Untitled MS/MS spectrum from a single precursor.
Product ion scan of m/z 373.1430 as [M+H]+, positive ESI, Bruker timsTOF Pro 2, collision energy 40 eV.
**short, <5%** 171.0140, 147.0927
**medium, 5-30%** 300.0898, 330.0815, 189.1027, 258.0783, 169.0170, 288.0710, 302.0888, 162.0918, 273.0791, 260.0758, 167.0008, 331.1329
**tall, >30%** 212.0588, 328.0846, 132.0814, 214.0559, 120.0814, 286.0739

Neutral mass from [M+H]+: 373.1430 - 1.0073 = 372.1357 Da.
Candidates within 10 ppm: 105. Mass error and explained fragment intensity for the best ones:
C12H20F4N6OS +0.5 ppm, 81%
C19H21ClN4O2 +1.1 ppm, 83%
C18H21N4O3P +1.6 ppm, 86%
C15H19F3N6S +3.6 ppm, 77%
On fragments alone C19H21ClN4O2 and C18H21N4O3P are a draw. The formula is C19H21ClN4O2 (+1.1 ppm, RDBE 11).
The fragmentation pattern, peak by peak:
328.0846 C17H15ClN3O2+, loss of dimethylamine or ethylamine (C2H7N)
300.0898 C16H15ClN3O+, loss of C3H7NO
286.0739 C15H13ClN3O+, loss of C4H9NO
258.0783 C14H13ClN3+, loss of C5H9NO2
212.0588 C9H11ClN3O+, loss of C10H11NO
189.1027 C11H13N2O+, loss of C8H9ClN2O
169.0170 C7H6ClN2O+, loss of C12H16N2O
132.0814 C9H10N+, loss of C10H12ClN3O2
120.0814 C8H10N+, loss of C11H12ClN3O2
Product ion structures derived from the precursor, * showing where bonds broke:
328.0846 *C(=O)c1cnc(N2CCc3ccc(NC(C)=O)cc3C2)c(Cl)c1
300.0898 *c1cnc(N2CCc3ccc(NC(C)=O)cc3C2)c(Cl)c1
258.0783 *Nc1ccc2c(c1)CN(c1ncc(*)cc1Cl)CC2
189.1027 *N1CCc2ccc(NC(C)=O)cc2C1
Spectrum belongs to 5-chloro-6-(7-acetamido-1,2,3,4-tetrahydroisoquinolin-2-yl)-N,N-dimethylpyridine-3-carboxamide (C19H21ClN4O2); structure given as CC(=O)Nc1ccc2c(c1)CN(c1ncc(C(=O)N(C)C)cc1Cl)CC2.
